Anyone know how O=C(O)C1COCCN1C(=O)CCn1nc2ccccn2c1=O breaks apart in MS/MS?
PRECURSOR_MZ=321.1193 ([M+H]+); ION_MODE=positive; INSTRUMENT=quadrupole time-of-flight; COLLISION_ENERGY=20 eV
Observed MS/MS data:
strong (>30%): 168.0659 190.0614
medium (5-30%): 136.0511 321.1195
weak (<5%): 140.0712 148.0513 275.1144 303.1096
